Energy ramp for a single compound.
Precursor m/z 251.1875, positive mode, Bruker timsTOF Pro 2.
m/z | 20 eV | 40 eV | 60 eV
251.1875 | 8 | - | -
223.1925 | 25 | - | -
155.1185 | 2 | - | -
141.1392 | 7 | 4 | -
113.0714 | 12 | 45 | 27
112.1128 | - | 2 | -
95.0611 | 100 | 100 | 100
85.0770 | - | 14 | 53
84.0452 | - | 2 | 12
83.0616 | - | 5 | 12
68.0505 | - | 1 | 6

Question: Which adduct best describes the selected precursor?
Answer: [M+H]+
Question: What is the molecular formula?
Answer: C13H22N4O
Question: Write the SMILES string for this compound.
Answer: CC(C)CC1C(=O)NCCN1Cc1ccnn1C
